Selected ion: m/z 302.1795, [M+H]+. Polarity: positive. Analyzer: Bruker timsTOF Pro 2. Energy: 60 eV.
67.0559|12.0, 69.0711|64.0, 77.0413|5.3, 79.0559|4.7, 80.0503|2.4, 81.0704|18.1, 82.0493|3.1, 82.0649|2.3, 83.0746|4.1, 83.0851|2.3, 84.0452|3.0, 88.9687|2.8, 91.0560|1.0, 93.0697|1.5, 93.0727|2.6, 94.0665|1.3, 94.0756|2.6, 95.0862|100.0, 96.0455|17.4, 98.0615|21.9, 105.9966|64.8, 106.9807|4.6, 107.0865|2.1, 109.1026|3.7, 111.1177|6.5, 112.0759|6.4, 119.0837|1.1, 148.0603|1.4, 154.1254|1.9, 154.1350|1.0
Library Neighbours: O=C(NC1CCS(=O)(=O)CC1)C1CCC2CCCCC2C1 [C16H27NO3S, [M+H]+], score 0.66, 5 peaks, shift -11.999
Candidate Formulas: C11H26F2N3O2P (-2.8 ppm), C12H26ClF2N3O (-3.4 ppm), C15H27NO3S (+3.5 ppm); 12 CHNOPSFCl formulas within 10 ppm
Formula: C15H27NO3S
Fragments: 111.1177 C8H15+; 105.9966 C2H4NO2S+; 98.0615 C5H8NO+; 96.0455 C5H6NO+; 95.0862 C7H11+; 81.0704 C6H9+; 69.0711 C5H9+; 67.0559 C5H7+
Smiles: O=S(=O)(CC(=O)NC1CCC(C)CC1C)C1CCCC1
Name: 2-(cyclopentanesulfonyl)-N-(2,4-dimethylcyclohexyl)acetamide
